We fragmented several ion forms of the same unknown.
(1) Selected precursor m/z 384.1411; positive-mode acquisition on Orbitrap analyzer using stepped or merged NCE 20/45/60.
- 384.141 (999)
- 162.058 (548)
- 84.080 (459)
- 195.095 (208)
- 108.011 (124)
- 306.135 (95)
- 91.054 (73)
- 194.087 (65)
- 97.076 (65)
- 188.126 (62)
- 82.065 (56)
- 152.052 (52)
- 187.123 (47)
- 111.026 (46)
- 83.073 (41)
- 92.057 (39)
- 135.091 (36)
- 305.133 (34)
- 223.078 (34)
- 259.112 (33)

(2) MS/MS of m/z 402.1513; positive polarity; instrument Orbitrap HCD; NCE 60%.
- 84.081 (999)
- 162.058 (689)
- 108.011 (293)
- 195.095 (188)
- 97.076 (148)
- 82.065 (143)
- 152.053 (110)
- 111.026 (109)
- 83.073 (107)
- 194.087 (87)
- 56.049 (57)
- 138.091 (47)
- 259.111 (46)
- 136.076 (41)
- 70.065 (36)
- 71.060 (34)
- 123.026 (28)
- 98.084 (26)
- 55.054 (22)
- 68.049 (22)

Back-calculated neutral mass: 401.1444 from 384.1411 as [M+H-H2O]+, 401.1440 from 402.1513 as [M+H]+.
Q: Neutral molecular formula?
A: C17H27N3O4S2
Q: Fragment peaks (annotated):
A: from the [M+H-H2O]+ precursor, 195.095 C10H15N2S+, 194.087 C10H14N2S+, 162.058 C6H12NO2S+, 108.011 C2H6NO2S+, 84.080 C5H10N+
Q: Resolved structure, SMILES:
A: CS(=O)(=O)N1CCC(C(=O)N2CCN(CC(O)c3cccs3)CC2)CC1
